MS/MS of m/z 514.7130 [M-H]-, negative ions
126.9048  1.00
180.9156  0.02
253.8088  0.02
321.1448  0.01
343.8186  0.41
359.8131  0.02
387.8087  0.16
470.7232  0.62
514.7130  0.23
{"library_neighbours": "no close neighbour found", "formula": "C7H3I3O3", "class": "Benzene and substituted derivatives / Benzoic acids and derivatives", "smiles": "O=C(O)c1c(I)cc(I)c(O)c1I", "name": "3-Hydroxy-2,4,6-triiodobenzoic acid", "instrument": "Orbitrap ID-X", "collision_energy": "20% (normalized)"}
